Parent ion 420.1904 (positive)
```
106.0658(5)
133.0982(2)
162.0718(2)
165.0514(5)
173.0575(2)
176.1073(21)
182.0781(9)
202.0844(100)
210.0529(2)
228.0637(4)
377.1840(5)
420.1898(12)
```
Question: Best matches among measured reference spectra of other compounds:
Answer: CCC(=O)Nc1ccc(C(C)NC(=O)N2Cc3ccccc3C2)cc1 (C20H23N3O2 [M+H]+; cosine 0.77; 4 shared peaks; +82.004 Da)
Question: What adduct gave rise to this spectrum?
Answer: [M+H]+
Question: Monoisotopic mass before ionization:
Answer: 419.1821
Question: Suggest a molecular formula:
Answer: C22H24F3N3O2
Question: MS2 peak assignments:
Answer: 228.0637 C11H9F3NO+; 202.0844 C10H11F3N+; 182.0781 C10H10F2N+; 176.1073 C11H14NO+; 165.0514 C10H7F2+
Question: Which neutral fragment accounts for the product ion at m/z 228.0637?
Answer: C11H16N2O
Question: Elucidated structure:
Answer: CC(C)C(=O)Nc1cccc(CNC(=O)N2CCc3cccc(C(F)(F)F)c3C2)c1
Question: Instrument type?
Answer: Bruker timsTOF Pro 2
Question: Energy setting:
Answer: stepped 20/40/60 eV
Question: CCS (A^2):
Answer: 193.0
